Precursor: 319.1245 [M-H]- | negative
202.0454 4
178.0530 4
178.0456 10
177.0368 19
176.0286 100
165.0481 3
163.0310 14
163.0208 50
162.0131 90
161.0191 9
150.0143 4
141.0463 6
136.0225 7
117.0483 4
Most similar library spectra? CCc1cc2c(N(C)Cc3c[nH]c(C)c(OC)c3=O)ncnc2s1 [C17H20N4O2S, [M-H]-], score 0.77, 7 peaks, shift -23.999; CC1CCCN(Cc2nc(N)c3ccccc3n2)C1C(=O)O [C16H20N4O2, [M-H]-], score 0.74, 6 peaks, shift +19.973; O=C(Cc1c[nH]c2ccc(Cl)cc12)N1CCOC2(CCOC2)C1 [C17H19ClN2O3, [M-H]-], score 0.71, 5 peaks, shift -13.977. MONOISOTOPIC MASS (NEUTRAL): 320.1307. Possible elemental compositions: C15H26ClO3P (+3.0 ppm), C15H20N4O2S (+3.4 ppm), C11H20N4O7 (-4.4 ppm), C8H20F3N6O2P (-6.1 ppm); 47 CHNOPSFCl formulas within 10 ppm. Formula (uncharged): C15H20N4O2S. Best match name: 1-[3-({6-ethylthieno[2,3-d]pyrimidin-4-yl}amino)-2-hydroxypropyl]pyrrolidin-2-one. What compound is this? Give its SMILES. CCc1cc2c(NCC(O)CN3CCCC3=O)ncnc2s1. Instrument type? Bruker timsTOF Pro 2. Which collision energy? 60 eV. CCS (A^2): 179.5.
